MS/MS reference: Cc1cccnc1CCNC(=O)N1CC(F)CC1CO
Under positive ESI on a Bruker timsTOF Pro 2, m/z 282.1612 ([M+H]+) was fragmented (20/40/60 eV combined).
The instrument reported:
strong (>30%): 163.0871 120.0813
medium (5-30%): 92.0499
weak (<5%): 282.1619 107.0733
Collision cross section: 165.1
